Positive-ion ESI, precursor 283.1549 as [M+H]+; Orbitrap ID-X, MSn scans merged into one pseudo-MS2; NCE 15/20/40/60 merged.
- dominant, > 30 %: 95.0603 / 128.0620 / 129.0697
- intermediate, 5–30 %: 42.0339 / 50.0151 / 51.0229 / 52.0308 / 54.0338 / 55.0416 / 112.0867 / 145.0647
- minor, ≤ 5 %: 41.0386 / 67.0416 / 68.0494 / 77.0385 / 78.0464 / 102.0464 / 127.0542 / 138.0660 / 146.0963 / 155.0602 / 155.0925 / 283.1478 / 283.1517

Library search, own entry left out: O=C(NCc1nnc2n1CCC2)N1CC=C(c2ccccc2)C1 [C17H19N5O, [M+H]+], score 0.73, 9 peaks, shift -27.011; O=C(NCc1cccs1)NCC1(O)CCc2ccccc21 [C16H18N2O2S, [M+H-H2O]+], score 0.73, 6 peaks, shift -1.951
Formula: C16H18N4O
How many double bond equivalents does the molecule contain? 10
Deduced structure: Cn1ccc(CNC(=O)N2C3CCC2c2ccccc23)n1
